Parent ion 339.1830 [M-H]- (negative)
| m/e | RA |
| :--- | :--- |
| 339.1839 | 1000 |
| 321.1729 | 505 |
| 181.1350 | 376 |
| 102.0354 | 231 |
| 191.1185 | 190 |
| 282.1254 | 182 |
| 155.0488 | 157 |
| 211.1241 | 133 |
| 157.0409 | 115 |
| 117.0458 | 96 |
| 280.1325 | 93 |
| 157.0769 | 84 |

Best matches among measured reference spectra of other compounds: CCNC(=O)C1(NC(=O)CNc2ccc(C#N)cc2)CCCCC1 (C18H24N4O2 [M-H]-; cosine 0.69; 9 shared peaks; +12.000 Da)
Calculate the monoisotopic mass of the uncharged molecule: 340.1899
Elemental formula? C19H24N4O2
Label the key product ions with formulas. 321.1729 C19H21N4O-, 282.1254 C16H16N3O2-, 211.1241 C14H15N2-, 191.1185 C11H15N2O-, 181.1350 C10H17N2O-, 157.0409 C9H5N2O-, 117.0458 C7H5N2-, 102.0354 C7H4N-
What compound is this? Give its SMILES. C=CCNC(=O)C1(NC(=O)CNc2ccc(C#N)cc2)CCCCC1
Identity: 1-{2-[(4-cyanophenyl)amino]acetamido}-N-(prop-2-en-1-yl)cyclohexane-1-carboxamide
Instrument: Bruker timsTOF Pro 2
Collision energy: 20/40/60 eV combined
Collision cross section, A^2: 189.6
